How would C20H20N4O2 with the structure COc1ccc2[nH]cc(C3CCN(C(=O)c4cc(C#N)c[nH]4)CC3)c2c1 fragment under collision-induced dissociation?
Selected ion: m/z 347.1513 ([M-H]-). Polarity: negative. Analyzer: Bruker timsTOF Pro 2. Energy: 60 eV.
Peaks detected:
214.1115 100 C13H14N2O-
158.0612 82 C10H8NO-
157.0534 64
90.0229 42 C5H2N2-
170.0612 41 C11H8NO-
144.0458 26 C9H6NO-
91.0306 26 C5H3N2-
131.0379 18
185.0721 11 C11H9N2O-
132.0452 11 C8H6NO-
213.1035 9 C13H13N2O-
160.0520 6 C8H6N3O-
118.0177 6 C6H2N2O-
172.0759 6 C11H10NO-
104.0391 5 C6H4N2-
117.0459 4 C7H5N2-
172.0520 4 C9H6N3O-
146.0373 2 C7H4N3O-
CCS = 190.4
